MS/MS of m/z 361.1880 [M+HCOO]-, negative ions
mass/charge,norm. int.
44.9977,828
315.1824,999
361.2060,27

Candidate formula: C17H24N4O2
Resolved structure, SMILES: O=C(Cn1c(C)nc2ccccc21)NCCCN1CCOCC1
Instrument: Orbitrap ID-X
Energy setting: NCE 15
